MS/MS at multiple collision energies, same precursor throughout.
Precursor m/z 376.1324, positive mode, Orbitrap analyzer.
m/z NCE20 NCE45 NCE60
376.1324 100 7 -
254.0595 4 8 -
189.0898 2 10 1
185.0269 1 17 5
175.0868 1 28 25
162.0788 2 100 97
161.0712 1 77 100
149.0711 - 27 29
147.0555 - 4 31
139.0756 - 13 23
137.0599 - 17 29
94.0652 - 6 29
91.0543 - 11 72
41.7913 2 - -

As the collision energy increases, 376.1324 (C18H22N3O4S+) gives way to 161.0712 (C9H9N2O+) as the dominant ion.
{"adduct": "[M+H]+", "formula": "C18H21N3O4S", "smiles": "COc1ccc(S(=O)(=O)NCCc2nc(-c3ccco3)cn2C)c(C)c1"}
